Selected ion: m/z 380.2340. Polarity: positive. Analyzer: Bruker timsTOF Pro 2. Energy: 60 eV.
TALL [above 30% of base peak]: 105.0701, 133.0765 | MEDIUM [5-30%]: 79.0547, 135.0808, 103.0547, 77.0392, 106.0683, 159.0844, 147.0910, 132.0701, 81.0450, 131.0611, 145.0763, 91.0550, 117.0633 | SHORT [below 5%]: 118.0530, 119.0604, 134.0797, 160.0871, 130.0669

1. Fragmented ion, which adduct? [M+H]+
2. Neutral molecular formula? C23H29N3O2
3. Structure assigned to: 1-(1-cyclobutyl-1H-pyrazol-5-yl)-N-[(3-methoxy-2-methylphenyl)methyl]bicyclo[2.1.1]hexane-5-carboxamide
4. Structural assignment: COc1cccc(CNC(=O)C2C3CCC2(c2ccnn2C2CCC2)C3)c1C
